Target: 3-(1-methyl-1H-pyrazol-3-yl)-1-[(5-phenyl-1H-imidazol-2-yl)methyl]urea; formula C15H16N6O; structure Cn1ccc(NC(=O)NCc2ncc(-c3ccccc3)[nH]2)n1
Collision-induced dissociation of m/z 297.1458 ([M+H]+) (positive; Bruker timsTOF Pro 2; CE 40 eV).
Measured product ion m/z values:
96.056 5 C4H6N3+
98.071 5 C4H8N3+
103.054 15
124.051 73 C5H6N3O+
130.066 3
157.076 100 C10H9N2+
